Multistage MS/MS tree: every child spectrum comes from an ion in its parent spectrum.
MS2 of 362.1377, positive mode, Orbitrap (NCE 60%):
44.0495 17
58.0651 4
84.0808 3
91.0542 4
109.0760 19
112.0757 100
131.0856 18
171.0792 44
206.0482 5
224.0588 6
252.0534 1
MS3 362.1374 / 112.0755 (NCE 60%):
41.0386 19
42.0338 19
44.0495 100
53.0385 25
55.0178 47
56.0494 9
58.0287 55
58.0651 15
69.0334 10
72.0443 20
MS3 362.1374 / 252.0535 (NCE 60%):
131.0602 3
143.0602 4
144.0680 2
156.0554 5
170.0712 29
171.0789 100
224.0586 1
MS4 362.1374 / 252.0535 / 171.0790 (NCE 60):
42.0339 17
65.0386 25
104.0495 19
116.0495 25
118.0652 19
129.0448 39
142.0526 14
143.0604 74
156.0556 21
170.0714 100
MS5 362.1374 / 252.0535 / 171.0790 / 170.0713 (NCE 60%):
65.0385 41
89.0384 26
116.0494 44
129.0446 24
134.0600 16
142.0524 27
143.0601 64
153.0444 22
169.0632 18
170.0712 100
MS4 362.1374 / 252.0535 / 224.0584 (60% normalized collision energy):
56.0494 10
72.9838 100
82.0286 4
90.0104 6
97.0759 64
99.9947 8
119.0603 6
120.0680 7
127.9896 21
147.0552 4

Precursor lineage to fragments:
C17H21ClN5O2+, minus C11H11ClN4O gives C6H10NO+
C17H21ClN5O2+, minus C6H10N2 gives C11H11ClN3O2+, minus CH2ClO2 gives C10H9N3+, minus H gives C10H8N3+
C17H21ClN5O2+, minus C6H10N2 gives C11H11ClN3O2+, minus CO gives C10H11ClN3O+
{"adduct": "[M+H]+", "formula": "C17H20ClN5O2", "smiles": "Cc1cc(C)n(-c2ccc(Cl)c(C(=O)NC3CCN(C)C(=O)C3)n2)n1", "name": "3-chloro-6-(3,5-dimethyl-1H-pyrazol-1-yl)-N-(1-methyl-2-oxopiperidin-4-yl)pyridine-2-carboxamide"}
